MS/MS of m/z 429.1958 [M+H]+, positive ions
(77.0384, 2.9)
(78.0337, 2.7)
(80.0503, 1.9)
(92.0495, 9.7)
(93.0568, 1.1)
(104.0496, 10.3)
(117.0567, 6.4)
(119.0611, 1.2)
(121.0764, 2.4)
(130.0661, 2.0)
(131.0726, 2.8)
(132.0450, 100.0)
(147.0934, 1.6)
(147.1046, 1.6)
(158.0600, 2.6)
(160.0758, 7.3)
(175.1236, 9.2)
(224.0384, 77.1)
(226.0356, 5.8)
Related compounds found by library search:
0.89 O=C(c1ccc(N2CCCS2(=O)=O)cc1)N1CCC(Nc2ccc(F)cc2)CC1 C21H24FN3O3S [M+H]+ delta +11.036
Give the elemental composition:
C22H28N4O3S
Best-matching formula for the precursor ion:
C22H29N4O3S+
Do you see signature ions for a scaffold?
77.0384 = phenyl
Name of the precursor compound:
4-(1,1-dioxo-1lambda6,2-thiazolidin-2-yl)-N-methyl-N-{1-[(pyridin-4-yl)methyl]piperidin-4-yl}benzamide
Best-matching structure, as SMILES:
CN(C(=O)c1ccc(N2CCCS2(=O)=O)cc1)C1CCN(Cc2ccncc2)CC1
Instrument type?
Bruker timsTOF Pro 2
Collision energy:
60 eV
Collision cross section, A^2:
211.7
